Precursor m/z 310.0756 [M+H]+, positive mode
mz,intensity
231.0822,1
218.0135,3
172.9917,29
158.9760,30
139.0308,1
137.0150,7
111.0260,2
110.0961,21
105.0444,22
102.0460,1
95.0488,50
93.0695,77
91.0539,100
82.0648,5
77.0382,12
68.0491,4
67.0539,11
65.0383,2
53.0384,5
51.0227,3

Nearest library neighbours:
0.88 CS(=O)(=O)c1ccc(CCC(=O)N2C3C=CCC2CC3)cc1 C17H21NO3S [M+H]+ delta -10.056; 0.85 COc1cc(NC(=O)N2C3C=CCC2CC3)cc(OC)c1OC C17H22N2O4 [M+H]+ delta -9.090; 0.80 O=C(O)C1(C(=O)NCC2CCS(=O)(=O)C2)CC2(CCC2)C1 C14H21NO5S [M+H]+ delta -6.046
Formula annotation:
C16H17Cl2NO
RDBE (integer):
8
Structural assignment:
C1=CC2CCC(C1)N2C(=O)CCc1ccc(Cl)cc1Cl
Instrument:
Orbitrap ID-X
Energy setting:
NCE 60%
